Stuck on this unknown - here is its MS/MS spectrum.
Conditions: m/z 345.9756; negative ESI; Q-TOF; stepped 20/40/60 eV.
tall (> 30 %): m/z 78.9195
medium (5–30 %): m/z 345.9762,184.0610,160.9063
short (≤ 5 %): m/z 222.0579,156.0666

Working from [M-H]-: M = 345.9756 + 1.0073 = 346.9829 Da.
Allowing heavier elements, C12H14BrNO4S fits at +0.5 ppm (RDBE 6).
Sub-formulas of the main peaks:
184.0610 C8H10NO4-, loss of C4H3BrS
160.9063 C4H2BrS-, loss of C8H11NO4
78.9195 Br-, loss of C12H13NO4S; bromide
The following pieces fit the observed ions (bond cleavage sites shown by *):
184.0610 *C(=O)N(CC(=O)O)C1CCOCC1
160.9063 *c1sccc1Br
The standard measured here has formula C12H14BrNO4S and structure O=C(O)CN(C(=O)c1sccc1Br)C1CCOCC1.
